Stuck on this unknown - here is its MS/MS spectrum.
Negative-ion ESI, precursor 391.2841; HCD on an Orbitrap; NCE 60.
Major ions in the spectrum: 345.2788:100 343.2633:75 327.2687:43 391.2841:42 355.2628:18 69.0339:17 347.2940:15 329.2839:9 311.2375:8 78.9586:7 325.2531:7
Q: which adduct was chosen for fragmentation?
[M-H]-
Uncharged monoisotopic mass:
392.2927
Which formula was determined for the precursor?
C24H39O4-
Note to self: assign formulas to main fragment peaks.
355.2628 C24H35O2-; 345.2788 C23H37O2-; 343.2633 C23H35O2-; 327.2687 C23H35O-; 69.0339 C4H5O-
Determine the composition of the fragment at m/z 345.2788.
C23H37O2-
Losses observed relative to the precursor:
H4O2 (two waters) to 355.2628; CH2O2 (formic acid (or H2O + CO)) to 345.2788
Assigned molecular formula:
C24H40O4
Calculate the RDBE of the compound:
5
What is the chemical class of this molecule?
Bile acids, alcohols and derivatives
NPClassifier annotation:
Terpenoids > Steroids > Cholane steroids
What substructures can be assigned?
carboxylic acid, alcohol, steroid-type tetracycle
What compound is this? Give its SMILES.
CC(CCC(=O)O)C1CCC2C3CCC4CC(O)CCC4(C)C3CC(O)C12C
Name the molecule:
Deoxycholic acid
Primary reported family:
Hominidae
